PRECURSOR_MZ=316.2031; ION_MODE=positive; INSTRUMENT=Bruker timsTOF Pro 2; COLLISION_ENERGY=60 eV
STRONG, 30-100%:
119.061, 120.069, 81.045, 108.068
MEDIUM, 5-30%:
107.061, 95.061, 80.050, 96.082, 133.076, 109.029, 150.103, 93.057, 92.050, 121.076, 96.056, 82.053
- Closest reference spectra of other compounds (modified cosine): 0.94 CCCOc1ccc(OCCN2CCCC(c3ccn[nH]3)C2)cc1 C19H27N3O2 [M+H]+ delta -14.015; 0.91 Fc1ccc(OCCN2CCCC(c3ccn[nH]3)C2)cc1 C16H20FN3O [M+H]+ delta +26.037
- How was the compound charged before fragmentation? [M+H]+
- Neutral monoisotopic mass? 315.1947
- State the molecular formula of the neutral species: C18H25N3O2
- Identify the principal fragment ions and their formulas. 120.069 C7H8N2+; 119.061 C7H7N2+; 108.068 C6H8N2+; 107.061 C6H7N2+; 96.082 C6H10N+; 95.061 C5H7N2+; 81.045 C4H5N2+; 80.050 C5H6N+
- functional_groups: tertiary amine, benzene ring, piperidine, pyrazole
- SMILES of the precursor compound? CCOc1ccc(OCCN2CCCC(c3ccn[nH]3)C2)cc1
